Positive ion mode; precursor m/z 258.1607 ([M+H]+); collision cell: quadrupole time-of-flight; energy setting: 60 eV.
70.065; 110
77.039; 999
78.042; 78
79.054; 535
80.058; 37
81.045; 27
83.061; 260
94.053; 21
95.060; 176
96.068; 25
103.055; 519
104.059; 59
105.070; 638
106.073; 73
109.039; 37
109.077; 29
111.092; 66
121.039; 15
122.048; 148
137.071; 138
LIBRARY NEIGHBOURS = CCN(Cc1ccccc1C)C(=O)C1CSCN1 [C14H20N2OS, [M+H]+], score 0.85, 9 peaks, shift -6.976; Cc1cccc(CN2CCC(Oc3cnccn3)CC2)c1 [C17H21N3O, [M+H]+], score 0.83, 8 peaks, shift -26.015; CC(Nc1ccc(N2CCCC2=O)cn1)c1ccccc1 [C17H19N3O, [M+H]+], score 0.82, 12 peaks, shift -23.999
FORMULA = C15H19N3O
FRAGMENTS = 137.071 C7H9N2O+, 122.048 C6H6N2O+, 105.070 C8H9+, 103.055 C8H7+, 95.060 C5H7N2+, 83.061 C4H7N2+, 79.054 C6H7+, 77.039 C6H5+
SMILES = CCc1c(C(=O)NC(C)c2ccccc2)cnn1C
NAME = 5-ethyl-1-methyl-N-(1-phenylethyl)-1H-pyrazole-4-carboxamide
